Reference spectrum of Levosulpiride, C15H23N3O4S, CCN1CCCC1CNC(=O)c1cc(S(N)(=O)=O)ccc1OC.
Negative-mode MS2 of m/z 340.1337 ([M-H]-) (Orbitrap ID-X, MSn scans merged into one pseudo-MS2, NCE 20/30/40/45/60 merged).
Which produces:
61.9703,17
63.9621,15
77.9652,4
78.9731,30
79.9808,23
92.0503,52
93.0343,3
107.0374,4
156.0120,100
170.9989,2
186.0223,9
340.1325,25
